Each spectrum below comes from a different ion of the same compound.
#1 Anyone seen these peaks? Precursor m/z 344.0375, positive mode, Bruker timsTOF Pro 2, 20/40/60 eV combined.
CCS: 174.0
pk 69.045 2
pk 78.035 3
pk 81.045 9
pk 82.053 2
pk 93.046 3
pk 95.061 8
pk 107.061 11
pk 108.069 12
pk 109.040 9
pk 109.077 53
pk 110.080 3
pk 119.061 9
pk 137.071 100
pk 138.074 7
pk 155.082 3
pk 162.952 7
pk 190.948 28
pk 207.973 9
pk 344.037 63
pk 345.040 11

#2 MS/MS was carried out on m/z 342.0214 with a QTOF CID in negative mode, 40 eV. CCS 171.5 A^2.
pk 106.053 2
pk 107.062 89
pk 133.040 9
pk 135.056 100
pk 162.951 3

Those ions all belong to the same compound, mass 343.0302 from 344.0375 as [M+H]+; 343.0287 from 342.0214 as [M-H]-.
1. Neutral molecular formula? C14H12Cl2FN3O2
2. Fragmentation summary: from the [M-H]- precursor, 135.056 C7H7N2O-, 133.040 C7H5N2O-, 107.062 C6H7N2-
3. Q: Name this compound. 2,4-dichloro-5-fluoro-N-[3-(1H-imidazol-2-yl)oxolan-3-yl]benzamide
4. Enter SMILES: O=C(NC1(c2ncc[nH]2)CCOC1)c1cc(F)c(Cl)cc1Cl
